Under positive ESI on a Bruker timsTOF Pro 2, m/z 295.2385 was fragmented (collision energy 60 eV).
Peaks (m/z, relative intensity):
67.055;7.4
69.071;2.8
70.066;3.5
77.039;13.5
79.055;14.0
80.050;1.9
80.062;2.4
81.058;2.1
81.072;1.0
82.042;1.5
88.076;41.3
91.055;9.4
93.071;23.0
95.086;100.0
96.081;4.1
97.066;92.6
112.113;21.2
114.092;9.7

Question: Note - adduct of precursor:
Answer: [M+H]+
Question: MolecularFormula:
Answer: C17H30N2O2
Question: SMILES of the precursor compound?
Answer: CC1(C)CC1C(=O)NCC1(N2CCOCC2)CCCCC1
